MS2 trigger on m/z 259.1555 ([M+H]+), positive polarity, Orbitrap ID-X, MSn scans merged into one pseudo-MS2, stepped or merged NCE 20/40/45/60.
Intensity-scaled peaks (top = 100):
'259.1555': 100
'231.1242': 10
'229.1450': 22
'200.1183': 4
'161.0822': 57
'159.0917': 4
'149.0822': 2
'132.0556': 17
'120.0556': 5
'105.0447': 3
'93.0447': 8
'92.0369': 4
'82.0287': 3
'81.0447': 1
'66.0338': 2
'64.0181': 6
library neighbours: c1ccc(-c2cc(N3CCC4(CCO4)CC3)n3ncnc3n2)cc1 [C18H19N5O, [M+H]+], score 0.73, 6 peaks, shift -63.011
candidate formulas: C6H20ClFN8 (-0.5 ppm), C14H18N4O (+0.6 ppm), C11H19FN4O2 (-3.8 ppm); 4 CHNOPSFCl formulas within 5 ppm
formula: C14H18N4O
fragments: 231.1242 C12H15N4O+, 229.1450 C13H17N4+, 200.1183 C12H14N3+, 161.0822 C8H9N4+, 132.0556 C7H6N3+, 120.0556 C6H6N3+
smiles: Cc1nc(N2CCC3(CCO3)CC2)c2cc[nH]c2n1
